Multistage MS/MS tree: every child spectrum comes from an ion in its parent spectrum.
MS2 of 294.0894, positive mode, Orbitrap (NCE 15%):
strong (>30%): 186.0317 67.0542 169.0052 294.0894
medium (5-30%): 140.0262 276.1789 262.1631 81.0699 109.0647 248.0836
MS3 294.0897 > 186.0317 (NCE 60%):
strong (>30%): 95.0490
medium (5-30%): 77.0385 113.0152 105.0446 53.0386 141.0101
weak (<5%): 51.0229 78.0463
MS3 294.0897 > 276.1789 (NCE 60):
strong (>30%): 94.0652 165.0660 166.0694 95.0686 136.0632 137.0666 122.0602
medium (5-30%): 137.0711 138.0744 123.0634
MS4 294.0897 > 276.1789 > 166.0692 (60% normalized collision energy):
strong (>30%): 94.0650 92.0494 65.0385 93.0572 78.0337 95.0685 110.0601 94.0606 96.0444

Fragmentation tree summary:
C15H17ClNO3+ -(C7H8O)-> C8H9ClNO2+
1. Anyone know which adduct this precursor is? [M+H]+
2. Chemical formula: C15H16ClNO3
3. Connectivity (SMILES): O=C(CC1C=CCC1)NC(C(=O)O)c1ccc(Cl)cc1
